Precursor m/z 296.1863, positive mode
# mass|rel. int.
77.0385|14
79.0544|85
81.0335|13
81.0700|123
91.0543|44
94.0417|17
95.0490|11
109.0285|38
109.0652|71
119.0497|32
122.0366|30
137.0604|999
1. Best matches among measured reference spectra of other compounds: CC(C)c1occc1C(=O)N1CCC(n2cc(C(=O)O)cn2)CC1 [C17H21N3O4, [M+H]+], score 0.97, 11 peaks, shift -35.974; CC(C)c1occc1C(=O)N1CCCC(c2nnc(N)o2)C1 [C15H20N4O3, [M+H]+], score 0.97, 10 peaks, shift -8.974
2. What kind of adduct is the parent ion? [M+H]+
3. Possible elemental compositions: C16H25NO4 (+2.3 ppm), C17H26FNS (+6.9 ppm), C9H22FN7O3 (+7.5 ppm); 13 CHNOPSFCl formulas within 10 ppm
4. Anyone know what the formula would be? C16H25NO4
5. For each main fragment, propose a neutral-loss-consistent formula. 137.0604 C8H9O2+; 119.0497 C8H7O+; 109.0652 C7H9O+; 109.0285 C6H5O2+; 91.0543 C7H7+; 81.0700 C6H9+; 79.0544 C6H7+
6. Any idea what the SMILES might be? COCC1CN(C(=O)c2ccoc2C(C)C)CC(C)(C)O1
7. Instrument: Bruker timsTOF Pro 2
8. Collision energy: 40 eV
9. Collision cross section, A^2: 169.3
